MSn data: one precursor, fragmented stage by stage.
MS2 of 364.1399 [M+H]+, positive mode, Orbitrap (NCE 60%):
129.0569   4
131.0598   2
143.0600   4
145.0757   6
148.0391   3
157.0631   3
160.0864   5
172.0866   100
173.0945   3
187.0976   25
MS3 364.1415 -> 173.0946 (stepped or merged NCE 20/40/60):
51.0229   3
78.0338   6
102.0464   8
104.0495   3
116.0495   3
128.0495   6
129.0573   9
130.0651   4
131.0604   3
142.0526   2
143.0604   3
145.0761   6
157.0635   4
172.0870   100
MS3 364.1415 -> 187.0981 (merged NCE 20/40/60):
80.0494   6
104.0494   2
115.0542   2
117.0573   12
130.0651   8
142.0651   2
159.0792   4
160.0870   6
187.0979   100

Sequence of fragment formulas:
C19H18N5O3+ -(C9H7N2O3)-> C10H11N3+
C19H18N5O3+ -(C9H7NO3)-> C10H11N4+
- Which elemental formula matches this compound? C19H17N5O3
- Elucidated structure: Cn1nc(-c2cccnc2)cc1CNC(=O)Cn1c(=O)oc2ccccc21
